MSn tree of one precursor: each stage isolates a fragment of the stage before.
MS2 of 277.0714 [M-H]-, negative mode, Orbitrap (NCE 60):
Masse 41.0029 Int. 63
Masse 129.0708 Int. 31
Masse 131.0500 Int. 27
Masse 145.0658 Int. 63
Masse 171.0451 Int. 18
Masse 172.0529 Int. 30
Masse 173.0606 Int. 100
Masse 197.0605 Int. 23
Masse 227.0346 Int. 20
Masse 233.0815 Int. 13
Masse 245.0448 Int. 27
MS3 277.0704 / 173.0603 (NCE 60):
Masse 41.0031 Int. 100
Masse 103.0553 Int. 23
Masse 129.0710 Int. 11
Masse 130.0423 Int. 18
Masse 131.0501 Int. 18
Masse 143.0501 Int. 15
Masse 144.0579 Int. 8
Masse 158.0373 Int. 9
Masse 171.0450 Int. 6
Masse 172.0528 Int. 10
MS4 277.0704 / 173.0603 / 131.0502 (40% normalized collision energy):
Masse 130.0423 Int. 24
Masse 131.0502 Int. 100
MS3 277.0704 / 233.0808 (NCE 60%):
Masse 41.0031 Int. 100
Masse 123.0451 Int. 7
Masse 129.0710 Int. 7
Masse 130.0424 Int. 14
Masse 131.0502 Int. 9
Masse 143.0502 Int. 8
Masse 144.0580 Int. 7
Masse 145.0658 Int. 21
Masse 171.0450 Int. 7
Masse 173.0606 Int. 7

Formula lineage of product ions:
C14H13O6-, minus C3H4O4 gives C11H9O2-, minus C2H2O gives C9H7O-
C14H13O6-, minus CO2 gives C13H13O4-
1. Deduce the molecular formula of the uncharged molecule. C14H14O6
2. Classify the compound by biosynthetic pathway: Shikimates and Phenylpropanoids; Coumarins; Isocoumarins
3. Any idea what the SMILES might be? CC12CC(O)C(O)C=C1c1cc(O)cc(O)c1C(=O)O2
4. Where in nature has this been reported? Alternaria alternata
